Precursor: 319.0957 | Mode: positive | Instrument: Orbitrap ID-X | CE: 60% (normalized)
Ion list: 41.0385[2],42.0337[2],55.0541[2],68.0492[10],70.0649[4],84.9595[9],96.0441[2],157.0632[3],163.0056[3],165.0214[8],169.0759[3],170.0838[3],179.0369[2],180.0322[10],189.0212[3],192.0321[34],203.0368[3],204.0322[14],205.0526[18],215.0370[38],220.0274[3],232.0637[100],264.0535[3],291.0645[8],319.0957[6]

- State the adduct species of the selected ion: [M+H]+
- So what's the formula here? C15H15ClN4O2
- Name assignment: 3-[1-(6-Chloroquinazolin-4-yl)pyrrolidin-3-yl]-1,3-oxazolidin-2-one
- Deduced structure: O=C1OCCN1C1CCN(c2ncnc3ccc(Cl)cc23)C1
